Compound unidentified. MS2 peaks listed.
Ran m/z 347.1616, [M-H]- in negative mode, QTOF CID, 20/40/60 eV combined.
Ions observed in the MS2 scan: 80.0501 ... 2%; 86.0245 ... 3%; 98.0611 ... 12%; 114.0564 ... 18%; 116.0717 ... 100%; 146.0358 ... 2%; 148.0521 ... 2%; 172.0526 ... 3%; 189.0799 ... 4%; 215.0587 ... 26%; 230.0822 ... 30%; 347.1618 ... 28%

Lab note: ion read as [M-H]-, so M = 347.1616 + 1.0073 = 348.1689 Da.
A 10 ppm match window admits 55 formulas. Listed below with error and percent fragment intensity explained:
C18H24N2O5 +1.0 ppm, 100%
C12H25N6O4P +4.0 ppm, 99%
C11H21FN8O4 +5.4 ppm, 99%
C16H21FN6O2 -6.1 ppm, 100%
C17H25N4O2P -7.6 ppm, 100%
Rather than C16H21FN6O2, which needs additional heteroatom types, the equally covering C18H24N2O5 is selected (+1.0 ppm, RDBE 8).
Reading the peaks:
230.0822 C13H12NO3-, loss of C5H11NO2
215.0587 C12H9NO3-, loss of C6H14NO2
189.0799 C11H11NO2-, loss of C7H12NO3
116.0717 C5H10NO2-, loss of C13H13NO3
114.0564 C5H8NO2-, loss of C13H15NO3
98.0611 C5H8NO-, loss of C13H15NO4
ID: C1C(O)CC(CO)N1C(=O)NC(C)c1oc2ccc(OC)cc2c1C  FORMULA: C18H24N2O5
